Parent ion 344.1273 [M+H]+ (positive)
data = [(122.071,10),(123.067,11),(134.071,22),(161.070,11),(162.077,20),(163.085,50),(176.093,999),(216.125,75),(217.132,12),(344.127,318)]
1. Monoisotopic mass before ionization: 343.1200
2. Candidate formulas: C17H18ClN5O (+0.1 ppm), C16H18N5O2P (+0.6 ppm), C12H15F2N7O3 (-1.2 ppm), C13H27FNO2PS2 (-1.3 ppm); 34 CHNOPSFCl formulas within 5 ppm
3. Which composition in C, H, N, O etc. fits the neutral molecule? C17H18ClN5O
4. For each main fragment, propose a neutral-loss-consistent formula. 216.125 C11H14N5+, 176.093 C8H10N5+, 163.085 C7H9N5+
5. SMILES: CCc1cc(N2CCC(Oc3ccc(Cl)cc3)C2)n2ncnc2n1
6. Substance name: 3-(4-chlorophenoxy)-1-{5-ethyl-[1,2,4]triazolo[1,5-a]pyrimidin-7-yl}pyrrolidine
7. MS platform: Orbitrap ID-X
8. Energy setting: merged NCE 20/45/60
